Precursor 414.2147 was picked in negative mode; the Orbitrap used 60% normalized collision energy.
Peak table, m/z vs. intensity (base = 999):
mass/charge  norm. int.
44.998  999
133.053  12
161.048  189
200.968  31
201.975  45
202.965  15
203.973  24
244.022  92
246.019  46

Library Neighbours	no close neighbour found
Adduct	[M+HCOO]-
Neutral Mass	369.2165
Formula	C20H27N5O2
Smiles	c12ccc(OCCCCc3nnnn3C3CCCCC3)cc1CCC(=O)N2
Name	cilostazol
